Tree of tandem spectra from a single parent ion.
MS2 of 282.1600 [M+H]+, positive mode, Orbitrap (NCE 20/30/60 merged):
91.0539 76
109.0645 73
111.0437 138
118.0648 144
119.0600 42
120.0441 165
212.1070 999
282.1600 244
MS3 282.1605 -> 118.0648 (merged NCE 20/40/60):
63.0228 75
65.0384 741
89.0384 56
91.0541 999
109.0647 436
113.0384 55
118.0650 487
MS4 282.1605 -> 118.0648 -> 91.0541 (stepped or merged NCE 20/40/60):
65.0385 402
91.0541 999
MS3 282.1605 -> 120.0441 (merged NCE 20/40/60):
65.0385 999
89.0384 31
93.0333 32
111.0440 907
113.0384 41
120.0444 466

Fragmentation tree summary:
C17H20N3O+ -(C9H12N2O)-> C8H8N+ -(CHN)-> C7H7+
C17H20N3O+ -(C10H14N2)-> C7H6NO+
Q: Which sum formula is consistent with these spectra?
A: C17H19N3O
Q: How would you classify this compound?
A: Organonitrogen compounds / Amines
Q: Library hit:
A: phentolamine
Q: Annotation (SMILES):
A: Cc1ccc(N(CC2=NCCN2)c2cccc(O)c2)cc1
